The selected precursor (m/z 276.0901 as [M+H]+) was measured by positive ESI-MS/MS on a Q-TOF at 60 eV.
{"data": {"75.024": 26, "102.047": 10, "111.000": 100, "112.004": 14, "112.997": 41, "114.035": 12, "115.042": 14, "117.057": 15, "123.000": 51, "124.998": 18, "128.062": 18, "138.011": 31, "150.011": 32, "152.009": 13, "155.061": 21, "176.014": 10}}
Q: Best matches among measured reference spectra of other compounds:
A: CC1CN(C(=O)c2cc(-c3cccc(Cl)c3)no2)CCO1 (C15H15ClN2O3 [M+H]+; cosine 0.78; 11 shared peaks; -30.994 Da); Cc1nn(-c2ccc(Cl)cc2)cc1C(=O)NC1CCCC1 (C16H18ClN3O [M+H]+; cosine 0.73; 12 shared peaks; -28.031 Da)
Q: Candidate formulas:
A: C14H14ClN3O (+1.0 ppm), C6H12F3N5O4 (-4.8 ppm), C9H14ClF4N3 (+5.8 ppm), C9H14FN5O2S (-8.7 ppm), C15H17NS2 (+9.4 ppm); 33 CHNOPSFCl formulas within 10 ppm
Q: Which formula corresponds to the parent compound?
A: C14H14ClN3O
Q: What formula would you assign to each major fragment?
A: 155.061 C10H7N2+, 111.000 C6H4Cl+, 75.024 C6H3+
Q: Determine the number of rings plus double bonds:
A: 9
Q: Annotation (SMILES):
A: Cc1nn(-c2ccc(Cl)cc2)cc1C(=O)NC1CC1
Q: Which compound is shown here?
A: 1-(4-chlorophenyl)-N-cyclopropyl-3-methyl-1H-pyrazole-4-carboxamide
